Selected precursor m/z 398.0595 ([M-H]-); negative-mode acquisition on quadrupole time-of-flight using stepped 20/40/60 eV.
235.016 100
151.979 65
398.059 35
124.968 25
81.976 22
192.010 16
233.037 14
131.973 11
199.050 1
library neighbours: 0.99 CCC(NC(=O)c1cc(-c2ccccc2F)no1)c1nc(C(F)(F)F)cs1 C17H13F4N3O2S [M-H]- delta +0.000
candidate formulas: C17H13F4N3O2S (+0.8 ppm), C11H18N3O11P (-2.8 ppm), C13H12F2N7O4P (+2.8 ppm); 203 CHNOPSFCl formulas within 10 ppm
formula: C17H13F4N3O2S
groups: amide; benzene ring; thiazole; trifluoromethyl; aryl fluoride
smiles: CCC(NC(=O)c1cc(-c2cccc(F)c2)no1)c1nc(C(F)(F)F)cs1
name: 3-(3-fluorophenyl)-N-{1-[4-(trifluoromethyl)-1,3-thiazol-2-yl]propyl}-1,2-oxazole-5-carboxamide
